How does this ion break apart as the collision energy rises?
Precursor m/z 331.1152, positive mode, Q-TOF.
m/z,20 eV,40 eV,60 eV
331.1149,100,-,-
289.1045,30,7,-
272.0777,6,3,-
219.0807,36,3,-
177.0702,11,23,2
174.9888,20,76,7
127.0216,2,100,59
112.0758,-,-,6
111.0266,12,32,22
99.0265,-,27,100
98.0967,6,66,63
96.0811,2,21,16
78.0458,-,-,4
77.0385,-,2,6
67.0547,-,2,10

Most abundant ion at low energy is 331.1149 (C14H23N2O3S2+); at high energy it is 99.0265 (C5H7S+).
- Which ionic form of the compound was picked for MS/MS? [M+H]+
- Key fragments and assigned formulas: 289.1045 C12H21N2O2S2+, 219.0807 C8H15N2O3S+, 174.9888 C6H7O2S2+, 111.0266 C6H7S+, 99.0265 C5H7S+, 98.0967 C6H12N+, 96.0811 C6H10N+
- Predicted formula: C14H22N2O3S2
- In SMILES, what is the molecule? C(NS(=O)(=O)c1cc(C)c(C)s1)C1CCN(C(C)=O)CC1
